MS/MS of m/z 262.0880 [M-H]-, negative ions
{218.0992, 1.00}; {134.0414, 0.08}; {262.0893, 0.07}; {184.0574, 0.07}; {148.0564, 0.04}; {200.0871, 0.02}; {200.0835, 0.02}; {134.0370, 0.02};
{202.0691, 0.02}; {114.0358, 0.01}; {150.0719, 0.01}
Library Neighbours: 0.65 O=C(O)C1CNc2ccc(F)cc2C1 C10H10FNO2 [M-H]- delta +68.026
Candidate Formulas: C11H19Cl2N3 (-1.2 ppm), C14H14FNO3 (-1.9 ppm), C9H17F4NOS (-5.4 ppm), C12H14ClN5 (+5.7 ppm); 19 CHNOPSFCl formulas within 10 ppm
Formula: C14H14FNO3
Precursor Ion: C14H13FNO3-
Fragments: 218.0992 C13H13FNO-; 184.0574 C12H7FN-; 148.0564 C9H7FN-; 134.0414 C8H5FN-
Neutral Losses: CO2 (carbon dioxide) to 218.0992
Smiles: O=C(O)C1Cc2cc(F)ccc2N(C(=O)C2CC2)C1
Instrument: Bruker timsTOF Pro 2
Collision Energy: stepped 20/40/60 eV
Ccs: 162.2
